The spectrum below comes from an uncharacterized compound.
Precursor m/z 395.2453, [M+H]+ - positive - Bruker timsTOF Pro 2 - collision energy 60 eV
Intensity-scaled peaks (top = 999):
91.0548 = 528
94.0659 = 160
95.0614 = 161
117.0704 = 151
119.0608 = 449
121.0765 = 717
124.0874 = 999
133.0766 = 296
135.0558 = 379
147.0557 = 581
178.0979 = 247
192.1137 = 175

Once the [M+H]+ adduct is accounted for, M = 395.2453 - 1.0073 = 394.2380 Da.
The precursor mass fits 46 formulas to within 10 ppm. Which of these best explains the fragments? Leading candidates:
C20H31FN4O3 0.0 ppm, 97%
C16H30N10S +1.2 ppm, 68%
C23H30N4O2 +2.9 ppm, 97%
C20H34N4O2S -5.6 ppm, 97%
C16H27FN10O +6.8 ppm, 97%
Fragment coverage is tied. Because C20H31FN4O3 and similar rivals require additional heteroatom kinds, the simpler C23H30N4O2 is chosen (+2.9 ppm; RDBE 11).
Product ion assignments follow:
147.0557 C8H7N2O+, loss of C15H24N2O
124.0874 C6H10N3+, loss of C17H21NO2
121.0765 C7H9N2+, loss of C16H22N2O2
119.0608 C7H7N2+, loss of C16H24N2O2
91.0548 C7H7+, loss of C16H24N4O2; benzyl/tropylium
Interpreted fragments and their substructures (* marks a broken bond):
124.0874 *C(c1cnn(C)c1)N(*)C
91.0548 *Cc1ccccc1
Candidate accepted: CN1C(=O)CCC(C(=O)N2CCC(Cc3ccccc3)CC2)C1c1cnn(C)c1, C23H30N4O2.
